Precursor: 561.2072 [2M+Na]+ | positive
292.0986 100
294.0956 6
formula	C13H19NO3S
fragments	292.0986 C13H19NNaO3S+
instrument	Bruker timsTOF Pro 2
collision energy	20 eV
ccs	227.7
